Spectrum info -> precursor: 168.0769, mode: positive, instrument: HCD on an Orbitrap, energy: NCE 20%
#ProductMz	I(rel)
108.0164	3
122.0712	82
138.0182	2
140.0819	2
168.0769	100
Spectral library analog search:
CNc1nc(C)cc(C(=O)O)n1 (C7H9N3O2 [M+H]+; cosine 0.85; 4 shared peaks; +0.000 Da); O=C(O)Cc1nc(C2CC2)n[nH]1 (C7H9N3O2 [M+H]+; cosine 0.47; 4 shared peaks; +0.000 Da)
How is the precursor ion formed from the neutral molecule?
[M+H]+
Formulas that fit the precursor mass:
C7H9N3O2 (+0.9 ppm)
Composition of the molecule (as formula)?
C7H9N3O2
Structure, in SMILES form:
O=C(O)C1CCCn2ncnc21
